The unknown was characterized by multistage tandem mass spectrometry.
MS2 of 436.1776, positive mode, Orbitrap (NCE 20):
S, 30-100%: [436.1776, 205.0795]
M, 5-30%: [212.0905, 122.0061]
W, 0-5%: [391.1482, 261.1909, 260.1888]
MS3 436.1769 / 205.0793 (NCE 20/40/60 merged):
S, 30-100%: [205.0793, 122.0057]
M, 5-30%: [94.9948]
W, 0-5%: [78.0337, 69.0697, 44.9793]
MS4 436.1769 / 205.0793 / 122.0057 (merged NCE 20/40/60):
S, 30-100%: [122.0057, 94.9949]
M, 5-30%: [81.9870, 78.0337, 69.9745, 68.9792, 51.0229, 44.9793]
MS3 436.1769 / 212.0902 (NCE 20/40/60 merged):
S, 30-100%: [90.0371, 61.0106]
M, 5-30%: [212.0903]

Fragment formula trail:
C21H25F3N5S+, minus C10H12F3N3 gives C11H13N2S+, minus C5H9N gives C6H4NS+
adduct: [M+H]+
formula: C21H24F3N5S
smiles: N#Cc1ccc(CN2CCC(N3CCN(c4cccc(C(F)(F)F)n4)CC3)CC2)s1
